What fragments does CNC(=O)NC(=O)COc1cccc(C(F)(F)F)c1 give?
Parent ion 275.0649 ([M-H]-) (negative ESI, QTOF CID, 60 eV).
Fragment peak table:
strong (>30%): 121.0099 [C7H2FO-] 161.0220 [C7H4F3O-]
medium (5-30%): 73.0093 93.0144 120.0254 141.0155 [C7H3F2O-] 160.0383
weak (<5%): 93.0364 100.0195 [C7H2N-] 133.0278 [C6H4F3-] 141.0197
